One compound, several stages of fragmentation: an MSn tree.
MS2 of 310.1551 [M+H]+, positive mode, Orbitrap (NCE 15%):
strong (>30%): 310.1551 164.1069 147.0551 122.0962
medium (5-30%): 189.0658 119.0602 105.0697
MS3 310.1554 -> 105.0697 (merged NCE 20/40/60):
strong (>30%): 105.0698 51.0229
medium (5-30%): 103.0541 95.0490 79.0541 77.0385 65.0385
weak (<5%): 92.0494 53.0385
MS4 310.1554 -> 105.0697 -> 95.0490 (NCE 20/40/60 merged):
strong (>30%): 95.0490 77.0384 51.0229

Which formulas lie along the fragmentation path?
C18H20N3O2+ -(C10H11N3O2)-> C8H9+
FORMULA: C18H19N3O2
SMILES: O=C(CC1Nc2ccccc2NC1=O)NCCc1ccccc1
